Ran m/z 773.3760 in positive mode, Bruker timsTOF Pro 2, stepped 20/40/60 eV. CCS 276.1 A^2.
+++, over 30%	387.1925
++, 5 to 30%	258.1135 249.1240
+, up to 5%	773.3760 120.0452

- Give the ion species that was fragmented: [2M+H]+
- Formula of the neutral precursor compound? C21H26N2O5
- What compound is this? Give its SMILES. O=C(O)C1CCN(C(=O)c2ccc(NC(=O)C3CC34CCOCC4)cc2)CC1
